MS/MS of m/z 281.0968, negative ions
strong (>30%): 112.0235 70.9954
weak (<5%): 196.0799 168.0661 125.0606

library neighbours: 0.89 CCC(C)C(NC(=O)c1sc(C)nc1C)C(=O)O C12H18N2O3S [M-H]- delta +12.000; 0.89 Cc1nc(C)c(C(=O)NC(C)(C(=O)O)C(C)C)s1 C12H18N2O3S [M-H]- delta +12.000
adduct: [M-H]-
candidate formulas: C13H18N2O3S (+0.9 ppm), C8H19ClN6OS (+4.0 ppm), C8H13F3N6O2 (-4.0 ppm), C11H23O4PS (-4.9 ppm), C13H21ClF2S (+7.2 ppm); 32 CHNOPSFCl formulas within 10 ppm
formula: C13H18N2O3S
fragments: 125.0606 C7H9O2-, 112.0235 C5H6NS-
smiles: Cc1nc(C)c(C(=O)NC2(C(=O)O)CCCCC2)s1
instrument: Bruker timsTOF Pro 2
collision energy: 40 eV
ccs: 169.3
